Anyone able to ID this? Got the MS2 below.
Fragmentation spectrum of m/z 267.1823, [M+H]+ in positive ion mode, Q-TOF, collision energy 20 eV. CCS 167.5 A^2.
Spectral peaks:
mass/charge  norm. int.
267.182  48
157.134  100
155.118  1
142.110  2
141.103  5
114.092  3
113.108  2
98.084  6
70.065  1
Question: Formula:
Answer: C13H22N4O2
Question: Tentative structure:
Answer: CC(O)CN1CCN(Cc2noc(C3CC3)n2)CC1
Question: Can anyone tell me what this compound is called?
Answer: 1-{4-[(5-cyclopropyl-1,2,4-oxadiazol-3-yl)methyl]piperazin-1-yl}propan-2-ol
